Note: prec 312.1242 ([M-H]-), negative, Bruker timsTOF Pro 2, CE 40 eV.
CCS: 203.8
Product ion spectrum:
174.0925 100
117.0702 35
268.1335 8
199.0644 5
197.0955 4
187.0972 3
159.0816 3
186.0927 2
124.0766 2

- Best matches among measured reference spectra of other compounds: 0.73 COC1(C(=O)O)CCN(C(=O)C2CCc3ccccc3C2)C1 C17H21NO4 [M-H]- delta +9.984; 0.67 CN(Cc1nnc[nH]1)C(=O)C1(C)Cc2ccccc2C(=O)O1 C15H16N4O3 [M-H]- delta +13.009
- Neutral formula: C18H19NO4
- Assigned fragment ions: 268.1335 C17H18NO2-, 174.0925 C11H12NO-, 117.0702 C9H9-
- Which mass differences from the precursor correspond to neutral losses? CO2 (carbon dioxide) to 268.1335
- Structural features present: carboxylic acid; amide; benzene ring; furan
- Can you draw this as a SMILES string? Cc1oc(CN(C)C(=O)c2ccc3c(c2)CCC3)cc1C(=O)O
